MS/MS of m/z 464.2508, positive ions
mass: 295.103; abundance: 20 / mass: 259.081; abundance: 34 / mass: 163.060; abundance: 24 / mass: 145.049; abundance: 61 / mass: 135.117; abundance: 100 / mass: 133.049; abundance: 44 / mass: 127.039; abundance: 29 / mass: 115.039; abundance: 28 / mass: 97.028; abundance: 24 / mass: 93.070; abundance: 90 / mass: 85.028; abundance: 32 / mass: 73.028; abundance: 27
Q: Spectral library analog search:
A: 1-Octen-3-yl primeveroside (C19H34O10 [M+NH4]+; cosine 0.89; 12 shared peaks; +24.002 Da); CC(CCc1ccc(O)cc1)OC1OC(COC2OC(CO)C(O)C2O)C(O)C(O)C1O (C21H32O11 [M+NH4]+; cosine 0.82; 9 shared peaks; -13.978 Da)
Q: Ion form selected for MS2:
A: [M+NH4]+
Q: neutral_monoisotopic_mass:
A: 446.2152
Q: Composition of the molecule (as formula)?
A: C21H34O10
Q: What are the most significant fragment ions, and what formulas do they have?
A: 259.081 C11H15O7+; 145.049 C6H9O4+; 135.117 C10H15+; 133.049 C5H9O4+; 93.070 C7H9+
Q: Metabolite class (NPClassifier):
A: Terpenoids; Monoterpenoids; Pinane monoterpenoids
Q: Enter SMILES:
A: CC1(C)C2CC=C(COC3OC(COC4OCC(O)C(O)C4O)C(O)C(O)C3O)C1C2
Q: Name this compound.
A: [(1S,5R)-6,6-Dimethylbicyclo[3.1.1]hept-2-en-2-yl]methyl 6-O-alpha-L-arabinopyranosyl-beta-D-glucopyranoside
Q: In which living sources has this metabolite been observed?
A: Rhodiola sacra, Rhodiola chrysanthemifolia, Rhodiola sachalinensis, Rhodiola rosea
Q: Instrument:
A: Orbitrap ID-X
Q: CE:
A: NCE 20
